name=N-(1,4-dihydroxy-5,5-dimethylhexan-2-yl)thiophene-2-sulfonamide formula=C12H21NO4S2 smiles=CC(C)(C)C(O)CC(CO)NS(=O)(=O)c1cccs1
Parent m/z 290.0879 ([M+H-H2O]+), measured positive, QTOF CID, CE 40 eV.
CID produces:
Short, up to 5% at m/z 69.0697 [C5H9+] / 79.0539.
Medium, 5 to 30% at m/z 67.0541 [C5H7+] / 81.0701 [C6H9+] / 82.9954 [C4H3S+] / 83.0860 [C6H11+] / 98.9901 / 109.1012 [C8H13+] / 130.9627 [C4H3OS2+] / 148.9535.
Tall, over 30% at m/z 146.9575 [C4H3O2S2+].
